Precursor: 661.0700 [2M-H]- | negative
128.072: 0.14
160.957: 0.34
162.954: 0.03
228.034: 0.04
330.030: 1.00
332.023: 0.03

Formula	C14H15Cl2NO4
Precursor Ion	C28H29Cl4N2O8-
Fragments	330.030 C14H14Cl2NO4-; 228.034 C11H12Cl2N-; 160.957 C6H3Cl2O-; 128.072 C6H10NO2-
Smiles	O=C(O)C1CCN(C(=O)COc2cc(Cl)cc(Cl)c2)CC1
Instrument	Bruker timsTOF Pro 2
Collision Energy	stepped 20/40/60 eV
Ccs	252.9
